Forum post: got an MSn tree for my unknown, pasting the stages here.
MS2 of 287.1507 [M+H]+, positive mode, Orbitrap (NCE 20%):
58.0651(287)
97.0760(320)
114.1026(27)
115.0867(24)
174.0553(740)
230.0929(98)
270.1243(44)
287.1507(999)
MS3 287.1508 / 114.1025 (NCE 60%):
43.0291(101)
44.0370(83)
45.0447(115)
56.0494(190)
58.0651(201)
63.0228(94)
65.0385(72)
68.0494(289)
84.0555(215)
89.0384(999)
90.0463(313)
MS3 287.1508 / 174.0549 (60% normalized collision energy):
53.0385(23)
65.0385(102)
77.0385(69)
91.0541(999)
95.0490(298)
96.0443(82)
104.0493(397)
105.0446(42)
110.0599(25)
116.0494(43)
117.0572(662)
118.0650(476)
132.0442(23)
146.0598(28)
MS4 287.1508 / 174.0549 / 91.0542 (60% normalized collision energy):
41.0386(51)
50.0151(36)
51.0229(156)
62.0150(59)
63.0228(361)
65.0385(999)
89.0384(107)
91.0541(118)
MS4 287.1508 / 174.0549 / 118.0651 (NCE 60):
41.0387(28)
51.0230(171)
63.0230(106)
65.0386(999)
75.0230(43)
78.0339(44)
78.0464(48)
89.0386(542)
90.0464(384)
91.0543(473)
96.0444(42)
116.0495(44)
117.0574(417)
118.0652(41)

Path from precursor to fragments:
C15H19N4O2+, minus C10H7NO2 gives C5H12N3+
1. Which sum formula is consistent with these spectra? C15H18N4O2
2. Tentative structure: C1Cc2cc(-c3nc(CC(C)NC)no3)ccc2NC1=O
